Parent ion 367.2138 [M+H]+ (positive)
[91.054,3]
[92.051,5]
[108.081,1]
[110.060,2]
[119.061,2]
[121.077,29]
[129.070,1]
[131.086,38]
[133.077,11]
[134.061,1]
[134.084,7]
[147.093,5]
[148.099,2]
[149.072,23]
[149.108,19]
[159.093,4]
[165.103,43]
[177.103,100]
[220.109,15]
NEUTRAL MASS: 366.2056
CANDIDATE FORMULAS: C21H26N4O2 (+2.6 ppm), C13H30N6O4S (+4.4 ppm), C16H26F4N4O (+6.1 ppm); 41 CHNOPSFCl formulas within 10 ppm
FORMULA: C21H26N4O2
FRAGMENTS: 220.109 C11H14N3O2+, 177.103 C10H13N2O+, 165.103 C9H13N2O+, 149.108 C9H13N2+, 149.072 C8H9N2O+, 133.077 C8H9N2+, 131.086 C10H11+, 121.077 C7H9N2+
SMILES: O=C(NCc1cccnc1N1CCOCC1)NC1CCCc2ccccc21
INSTRUMENT: Bruker timsTOF Pro 2
COLLISION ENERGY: 40 eV
CCS: 193.4
